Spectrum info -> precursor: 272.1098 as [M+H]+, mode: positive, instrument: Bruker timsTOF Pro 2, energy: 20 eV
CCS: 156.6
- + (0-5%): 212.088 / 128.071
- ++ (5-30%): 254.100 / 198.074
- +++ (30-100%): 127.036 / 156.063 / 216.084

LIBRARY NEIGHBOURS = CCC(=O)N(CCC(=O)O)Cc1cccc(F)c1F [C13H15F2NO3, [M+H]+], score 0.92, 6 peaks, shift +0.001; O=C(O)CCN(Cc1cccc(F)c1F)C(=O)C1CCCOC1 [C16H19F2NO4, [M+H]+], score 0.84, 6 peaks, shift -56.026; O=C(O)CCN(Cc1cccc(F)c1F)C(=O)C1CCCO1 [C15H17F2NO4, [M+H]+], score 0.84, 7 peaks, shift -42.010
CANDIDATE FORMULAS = C13H15F2NO3 (+1.9 ppm), C16H17NOS (-2.1 ppm), C9H14FN7S (+3.6 ppm), C10H22ClNO3S (+6.0 ppm), C7H18ClN5O4 (-8.1 ppm); 22 CHNOPSFCl formulas within 10 ppm
FORMULA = C13H15F2NO3
NEUTRAL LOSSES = H2O (water) to 254.100
SMILES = CCC(=O)N(CCC(=O)O)Cc1ccc(F)c(F)c1
